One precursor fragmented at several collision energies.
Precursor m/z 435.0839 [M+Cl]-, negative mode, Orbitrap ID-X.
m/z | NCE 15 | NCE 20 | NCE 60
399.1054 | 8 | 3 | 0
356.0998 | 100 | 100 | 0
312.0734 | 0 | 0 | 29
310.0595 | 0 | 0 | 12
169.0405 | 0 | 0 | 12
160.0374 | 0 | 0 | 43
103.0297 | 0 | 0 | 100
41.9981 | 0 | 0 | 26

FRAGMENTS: 310.0595 C17H7F3N3-, 160.0374 C7H5F3N-, 103.0297 C6H3N2-, 41.9981 CNO-
FORMULA: C20H15F3N4O2
SMILES: c1(C(F)(F)F)cccc(N2C(=O)NC(c3ccc(C#N)nc3)C(C(C)=O)=C2C)c1
